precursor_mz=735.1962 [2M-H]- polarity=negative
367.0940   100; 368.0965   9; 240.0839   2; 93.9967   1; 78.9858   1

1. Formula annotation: C14H19F3N2O4S
2. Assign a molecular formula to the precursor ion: C28H37F6N4O8S2-
3. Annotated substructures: amide, sulfonamide, piperidine, furan, trifluoromethyl
4. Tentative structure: CS(=O)(=O)NCc1ccc(C(=O)N2CCC(CC(F)(F)F)CC2)o1
5. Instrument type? Bruker timsTOF Pro 2
6. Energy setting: 20/40/60 eV combined
7. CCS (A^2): 245.3
